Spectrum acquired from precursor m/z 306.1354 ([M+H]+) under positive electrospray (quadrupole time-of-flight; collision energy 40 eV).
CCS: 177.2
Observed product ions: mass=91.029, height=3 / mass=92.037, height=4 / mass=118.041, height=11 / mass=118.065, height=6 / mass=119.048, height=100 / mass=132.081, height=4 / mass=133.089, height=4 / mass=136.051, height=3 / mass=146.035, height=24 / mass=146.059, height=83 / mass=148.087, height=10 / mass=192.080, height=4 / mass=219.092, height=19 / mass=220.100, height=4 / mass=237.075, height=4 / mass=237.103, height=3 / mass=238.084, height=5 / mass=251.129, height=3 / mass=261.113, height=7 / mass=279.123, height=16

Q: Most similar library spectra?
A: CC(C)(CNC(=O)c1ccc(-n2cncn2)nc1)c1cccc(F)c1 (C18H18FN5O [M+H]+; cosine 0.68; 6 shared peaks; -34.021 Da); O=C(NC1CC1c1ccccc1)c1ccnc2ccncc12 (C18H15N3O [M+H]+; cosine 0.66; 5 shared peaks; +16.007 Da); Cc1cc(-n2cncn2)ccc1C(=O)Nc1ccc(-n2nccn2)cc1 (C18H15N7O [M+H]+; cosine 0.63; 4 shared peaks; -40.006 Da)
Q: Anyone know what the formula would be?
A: C17H15N5O
Q: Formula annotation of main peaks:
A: 220.100 C15H12N2+; 219.092 C15H11N2+; 146.059 C9H8NO+; 133.089 C9H11N+; 132.081 C9H10N+; 119.048 C8H7O+; 118.065 C8H8N+
Q: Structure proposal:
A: C=CCN(C(=O)c1ccnc(-n2cncn2)c1)c1ccccc1
